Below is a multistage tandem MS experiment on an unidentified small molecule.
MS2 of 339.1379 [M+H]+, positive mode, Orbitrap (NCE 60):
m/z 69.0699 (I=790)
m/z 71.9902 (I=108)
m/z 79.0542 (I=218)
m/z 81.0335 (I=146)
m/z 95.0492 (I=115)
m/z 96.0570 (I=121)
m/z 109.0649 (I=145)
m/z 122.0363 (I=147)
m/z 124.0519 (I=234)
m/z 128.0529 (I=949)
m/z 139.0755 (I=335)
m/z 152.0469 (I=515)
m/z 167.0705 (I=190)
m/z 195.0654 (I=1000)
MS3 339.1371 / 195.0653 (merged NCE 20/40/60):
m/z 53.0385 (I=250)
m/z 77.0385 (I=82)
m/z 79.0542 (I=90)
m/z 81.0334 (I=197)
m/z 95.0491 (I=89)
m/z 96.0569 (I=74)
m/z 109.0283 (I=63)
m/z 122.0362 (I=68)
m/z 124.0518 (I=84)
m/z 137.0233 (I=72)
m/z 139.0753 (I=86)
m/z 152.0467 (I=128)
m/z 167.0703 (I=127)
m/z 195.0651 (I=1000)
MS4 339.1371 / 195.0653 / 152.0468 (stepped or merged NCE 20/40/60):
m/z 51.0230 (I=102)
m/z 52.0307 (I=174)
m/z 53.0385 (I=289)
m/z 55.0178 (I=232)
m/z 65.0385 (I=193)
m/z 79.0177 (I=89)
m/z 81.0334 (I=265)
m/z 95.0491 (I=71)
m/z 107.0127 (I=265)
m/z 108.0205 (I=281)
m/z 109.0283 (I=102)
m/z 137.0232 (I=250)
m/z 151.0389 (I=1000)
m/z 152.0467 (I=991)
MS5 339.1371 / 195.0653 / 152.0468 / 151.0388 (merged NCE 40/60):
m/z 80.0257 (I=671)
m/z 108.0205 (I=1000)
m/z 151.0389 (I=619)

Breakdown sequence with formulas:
C16H23N2O4S+, minus C6H12N2S gives C10H11O4+, minus C2H3O gives C8H8O3+, minus H gives C8H7O3+
Give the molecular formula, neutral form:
C16H22N2O4S
Any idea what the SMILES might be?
N(C(=O)c1cc(OC)c(OC)c(OC)c1)C(=S)N1CCCCC1
